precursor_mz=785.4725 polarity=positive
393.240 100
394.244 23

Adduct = [2M+H]+
Formula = C22H28N6O
Precursor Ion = C44H57N12O2+
Instrument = Bruker timsTOF Pro 2
Collision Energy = 20 eV
Ccs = 268.6
